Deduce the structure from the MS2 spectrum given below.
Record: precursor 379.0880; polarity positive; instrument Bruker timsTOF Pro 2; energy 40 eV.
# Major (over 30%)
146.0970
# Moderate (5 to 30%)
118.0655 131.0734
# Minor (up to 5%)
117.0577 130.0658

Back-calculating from [M+H]+, 379.0880 - 1.0073 yields a neutral mass of 378.0807 Da.
Exam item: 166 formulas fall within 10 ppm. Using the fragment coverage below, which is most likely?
C18H19ClN2O3S +0.6 ppm, 100%
C9H12F6N8S -0.7 ppm, 100%
C24H11FN2O2 +0.7 ppm, 100%
C15H14N4O8 -1.2 ppm, 100%
Candidates C18H19ClN2O3S and C15H14N4O8 share identical fragment coverage; final call C18H19ClN2O3S (+0.6 ppm, RDBE 10).
Reading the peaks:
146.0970 C10H12N+, loss of C8H8ClNO3S
131.0734 C9H9N+, loss of C9H11ClNO3S
130.0658 C9H8N+, loss of C9H12ClNO3S
118.0655 C8H8N+, loss of C10H12ClNO3S
117.0577 C8H7N+, loss of C10H13ClNO3S
Which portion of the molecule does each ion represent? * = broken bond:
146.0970 *CN1c2ccccc2CC1C
131.0734 *N1c2ccccc2CC1C
130.0658 *N1c2ccccc2CC1C
118.0655 *C1Cc2ccccc2N1*
The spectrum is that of N-(2-chloro-5-methanesulfonylphenyl)-2-(2-methyl-2,3-dihydro-1H-indol-1-yl)acetamide, C18H19ClN2O3S, SMILES CC1Cc2ccccc2N1CC(=O)Nc1cc(S(C)(=O)=O)ccc1Cl.
The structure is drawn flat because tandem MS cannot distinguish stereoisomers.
